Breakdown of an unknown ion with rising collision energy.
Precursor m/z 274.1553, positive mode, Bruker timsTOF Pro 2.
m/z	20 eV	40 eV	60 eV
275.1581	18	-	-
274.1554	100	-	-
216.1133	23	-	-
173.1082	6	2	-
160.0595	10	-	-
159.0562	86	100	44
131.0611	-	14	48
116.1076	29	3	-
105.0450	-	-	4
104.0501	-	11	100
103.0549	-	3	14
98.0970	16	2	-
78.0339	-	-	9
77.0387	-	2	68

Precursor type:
[M+H]+
Note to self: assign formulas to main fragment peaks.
216.1133 C12H14N3O+, 159.0562 C9H7N2O+, 131.0611 C8H7N2+, 116.1076 C6H14NO+, 98.0970 C6H12N+, 77.0387 C6H5+
Neutral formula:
C15H19N3O2
Can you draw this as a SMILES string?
Cc1cccc2c(C(=O)N3CCCOC(C)C3)n[nH]c12
